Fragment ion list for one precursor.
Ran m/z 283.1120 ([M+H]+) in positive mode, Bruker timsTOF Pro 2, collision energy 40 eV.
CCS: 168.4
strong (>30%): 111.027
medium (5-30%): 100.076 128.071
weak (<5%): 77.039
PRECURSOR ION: C13H19N2O3S+
FRAGMENTS: 128.071 C6H10NO2+, 111.027 C6H7S+, 100.076 C5H10NO+
FORMULA: C13H18N2O3S
GROUPS: carboxylic acid, amide, tertiary amine, pyrrolidine, thiophene
SMILES: Cc1ccsc1CNC(=O)CN1CCCC1C(=O)O
